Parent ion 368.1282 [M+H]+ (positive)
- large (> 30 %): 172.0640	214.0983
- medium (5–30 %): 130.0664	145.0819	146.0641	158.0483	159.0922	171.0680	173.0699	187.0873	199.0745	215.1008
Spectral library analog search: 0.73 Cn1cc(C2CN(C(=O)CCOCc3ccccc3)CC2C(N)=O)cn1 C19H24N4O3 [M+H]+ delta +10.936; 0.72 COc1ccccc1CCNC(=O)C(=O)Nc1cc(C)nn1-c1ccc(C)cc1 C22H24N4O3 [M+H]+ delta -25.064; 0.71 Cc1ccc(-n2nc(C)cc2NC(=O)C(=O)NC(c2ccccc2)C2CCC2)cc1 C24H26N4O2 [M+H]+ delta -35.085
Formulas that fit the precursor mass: C19H18ClN5O (+2.5 ppm), C13H19F2N3O7 (+4.9 ppm), C9H24ClFN5O5P (+5.9 ppm), C25H15F2N (+10.0 ppm); 100 CHNOPSFCl formulas within 10 ppm
Molecular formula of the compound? C19H18ClN5O
What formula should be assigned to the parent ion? C19H19ClN5O+
Canonical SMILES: Cc1ccc(-c2ccnn2C)cc1NC(=O)c1nc(C2CC2)ncc1Cl
Which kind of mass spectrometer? Bruker timsTOF Pro 2
CE: 60 eV
Collision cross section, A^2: 195.4
